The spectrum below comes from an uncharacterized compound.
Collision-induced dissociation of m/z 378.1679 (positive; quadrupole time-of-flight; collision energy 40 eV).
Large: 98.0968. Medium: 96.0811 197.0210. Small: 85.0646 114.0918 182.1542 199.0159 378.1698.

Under [M+H]+, neutral M equals 378.1679 - 1.0073 = 377.1606 Da.
Accurate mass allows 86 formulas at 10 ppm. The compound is C19H27N3OS2 (+2.8 ppm, 8 rings plus double bonds).
Main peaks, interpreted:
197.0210 C8H9N2S2+, loss of C11H19NO
182.1542 C11H20NO+, loss of C8H8N2S2
98.0968 C6H12N+, loss of C13H16N2OS2
96.0811 C6H10N+, loss of C13H18N2OS2
Candidate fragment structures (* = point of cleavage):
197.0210 *Sc1ncnc2sc(C)c(C)c12
182.1542 *CC1CCN(C(=O)C(C)(C)C)CC1
98.0968 *CC1CCN(*)CC1
96.0811 *CC1CCN(*)CC1
In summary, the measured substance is Cc1sc2ncnc(SCC3CCN(C(=O)C(C)(C)C)CC3)c2c1C, of composition C19H27N3OS2.
